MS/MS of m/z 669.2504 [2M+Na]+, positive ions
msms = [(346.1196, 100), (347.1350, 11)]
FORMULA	C15H21N3O3S
INSTRUMENT	Bruker timsTOF Pro 2
COLLISION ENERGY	20 eV
CCS	275.6
